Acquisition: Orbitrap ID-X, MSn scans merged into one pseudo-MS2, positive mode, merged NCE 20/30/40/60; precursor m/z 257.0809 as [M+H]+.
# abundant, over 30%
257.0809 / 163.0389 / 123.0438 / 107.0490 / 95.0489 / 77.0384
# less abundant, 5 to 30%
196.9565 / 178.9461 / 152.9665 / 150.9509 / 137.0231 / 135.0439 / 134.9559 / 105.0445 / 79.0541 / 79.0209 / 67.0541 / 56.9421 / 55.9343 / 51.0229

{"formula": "C15H12O4", "precursor_ion": "C15H13O4+", "diagnostic_ions": "77.0384 = phenyl", "class": "Isoflavans", "np_class": "Shikimates and Phenylpropanoids; Isoflavonoids", "groups": "ketone, phenol, benzene ring", "smiles": "O=C1c2ccc(O)cc2OCC1c1ccc(O)cc1", "name": "s-dihydrodaidzein", "main_family": "Fabaceae"}
